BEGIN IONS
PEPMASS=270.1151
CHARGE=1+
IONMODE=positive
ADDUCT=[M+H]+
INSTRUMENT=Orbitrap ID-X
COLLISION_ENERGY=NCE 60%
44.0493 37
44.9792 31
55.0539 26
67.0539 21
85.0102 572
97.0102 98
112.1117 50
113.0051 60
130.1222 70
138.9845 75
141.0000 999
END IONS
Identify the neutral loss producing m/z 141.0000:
C7H15NO
Elemental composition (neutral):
C13H19NO3S
Moieties:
carboxylic acid, alcohol, tertiary amine, thiophene
Output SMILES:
O=C(O)c1sccc1CN1CCCCCC1CO
